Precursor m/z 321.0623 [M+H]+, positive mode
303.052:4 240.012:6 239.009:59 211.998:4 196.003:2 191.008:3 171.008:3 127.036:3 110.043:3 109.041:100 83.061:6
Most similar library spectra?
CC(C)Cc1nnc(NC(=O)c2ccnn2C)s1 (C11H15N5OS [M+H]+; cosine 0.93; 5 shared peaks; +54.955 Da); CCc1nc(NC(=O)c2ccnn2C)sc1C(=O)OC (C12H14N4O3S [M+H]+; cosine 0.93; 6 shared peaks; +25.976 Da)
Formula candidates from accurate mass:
C10H14Cl2N6O2 (-1.6 ppm), C14H10F2N4OS (+2.1 ppm), C9H17FO9S (-8.5 ppm), C16H13FO4S (+9.9 ppm), C14H18Cl2O4 (-10.0 ppm); 87 CHNOPSFCl formulas within 10 ppm
Write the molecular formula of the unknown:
C14H10F2N4OS
Annotated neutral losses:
H2O (water) to 303.052
Best-matching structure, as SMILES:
C(=O)(Nc1nc(-c2cc(F)ccc2F)cs1)c1ccnn1C
Record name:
N-[4-(2,5-difluorophenyl)-1,3-thiazol-2-yl]-1-methyl-1H-pyrazole-5-carboxamide
MS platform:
Bruker timsTOF Pro 2
Which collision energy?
40 eV
CCS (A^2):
170.7
